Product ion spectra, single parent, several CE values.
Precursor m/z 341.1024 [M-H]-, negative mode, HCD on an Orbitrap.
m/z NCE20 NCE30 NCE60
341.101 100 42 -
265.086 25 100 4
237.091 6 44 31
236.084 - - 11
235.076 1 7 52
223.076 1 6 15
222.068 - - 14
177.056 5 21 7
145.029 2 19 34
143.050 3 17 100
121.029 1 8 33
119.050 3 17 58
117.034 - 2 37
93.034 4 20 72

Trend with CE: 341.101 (C19H17O6-) dominant early, 143.050 (C10H7O-) dominant late.
1. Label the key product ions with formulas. 265.086 C17H13O3-, 237.091 C16H13O2-, 236.084 C16H12O2-, 235.076 C16H11O2-, 223.076 C15H11O2-, 222.068 C15H10O2-, 177.056 C10H9O3-, 145.029 C9H5O2-
2. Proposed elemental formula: C19H18O6
3. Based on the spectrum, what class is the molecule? 1-hydroxy-2-unsubstituted benzenoids
4. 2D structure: COC(=O)C1C(c2ccc(O)cc2)C(C(=O)O)C1c1ccc(O)cc1
